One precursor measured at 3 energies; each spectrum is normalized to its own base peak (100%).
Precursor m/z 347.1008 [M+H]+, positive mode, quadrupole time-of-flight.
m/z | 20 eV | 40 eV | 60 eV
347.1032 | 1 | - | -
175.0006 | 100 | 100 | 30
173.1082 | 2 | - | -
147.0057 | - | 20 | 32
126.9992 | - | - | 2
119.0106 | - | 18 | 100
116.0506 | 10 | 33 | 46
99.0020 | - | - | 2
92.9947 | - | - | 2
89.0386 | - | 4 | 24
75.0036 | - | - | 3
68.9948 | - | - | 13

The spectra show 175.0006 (C7H2F3O2+) as the strongest signal at low energy, with 119.0106 (C5H2F3+) taking its place at high energy.
{"fragments": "175.0006 C7H2F3O2+, 147.0057 C6H2F3O+, 119.0106 C5H2F3+, 89.0386 C7H5+", "formula": "C18H13F3N2O2", "smiles": "N#Cc1ccc(CN(C(=O)c2cc(F)c(F)c(O)c2F)C2CC2)cc1"}
